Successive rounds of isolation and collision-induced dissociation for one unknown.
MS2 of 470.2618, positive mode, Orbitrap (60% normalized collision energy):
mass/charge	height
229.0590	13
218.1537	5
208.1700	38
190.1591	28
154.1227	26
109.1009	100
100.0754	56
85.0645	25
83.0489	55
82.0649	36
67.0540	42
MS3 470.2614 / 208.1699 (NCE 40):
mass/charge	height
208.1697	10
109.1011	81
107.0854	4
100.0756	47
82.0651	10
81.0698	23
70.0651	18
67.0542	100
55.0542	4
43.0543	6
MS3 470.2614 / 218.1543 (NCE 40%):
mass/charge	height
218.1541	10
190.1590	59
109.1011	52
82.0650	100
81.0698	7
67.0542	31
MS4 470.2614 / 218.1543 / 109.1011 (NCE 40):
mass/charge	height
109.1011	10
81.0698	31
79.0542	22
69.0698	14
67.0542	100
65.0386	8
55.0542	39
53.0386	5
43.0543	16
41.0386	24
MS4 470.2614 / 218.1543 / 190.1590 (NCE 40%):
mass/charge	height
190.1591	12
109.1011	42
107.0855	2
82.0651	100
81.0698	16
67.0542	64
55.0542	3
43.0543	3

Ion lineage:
C24H35F3N3O3+, minus C11H13F3N2O2 gives C13H22NO+
C24H35F3N3O3+, minus C10H15F3N2O2 gives C14H20NO+, minus C6H7NO gives C8H13+
C24H35F3N3O3+, minus C10H15F3N2O2 gives C14H20NO+, minus CO gives C13H20N+
{"adduct": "[M+H]+", "formula": "C24H34F3N3O3", "class": "Amino acids, peptides, and analogues", "smiles": "COC1COCCC1NC1CCC(C(=O)N2CCc3ncc(C(F)(F)F)cc3C2)(C(C)C)C1"}
